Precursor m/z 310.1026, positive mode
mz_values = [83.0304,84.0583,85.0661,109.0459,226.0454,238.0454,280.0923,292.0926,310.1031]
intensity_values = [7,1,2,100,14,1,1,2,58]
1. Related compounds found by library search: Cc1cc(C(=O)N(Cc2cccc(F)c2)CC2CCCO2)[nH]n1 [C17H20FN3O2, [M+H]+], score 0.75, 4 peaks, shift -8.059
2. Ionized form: [M+H]+
3. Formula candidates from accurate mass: C14H16FN3O2S (+1.9 ppm), C9H17ClFN7S (+4.7 ppm), C8H18F3N3O4S (-5.5 ppm), C8H19Cl2F2N5O (+6.0 ppm), C6H15ClF3N7O2 (+8.2 ppm); 47 CHNOPSFCl formulas within 10 ppm
4. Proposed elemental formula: C14H16FN3O2S
5. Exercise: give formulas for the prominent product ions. 226.0454 C9H9FN3OS+, 109.0459 C7H6F+
6. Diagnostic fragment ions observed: 109.0459 = fluorobenzyl
7. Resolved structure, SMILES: O=c1[nH]nc(SCc2ccccc2F)n1CC1CCCO1
8. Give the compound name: 3-{[(2-fluorophenyl)methyl]sulfanyl}-4-[(oxolan-2-yl)methyl]-4,5-dihydro-1H-1,2,4-triazol-5-one
9. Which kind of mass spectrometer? Bruker timsTOF Pro 2
10. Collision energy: stepped 20/40/60 eV
11. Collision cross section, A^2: 164.8
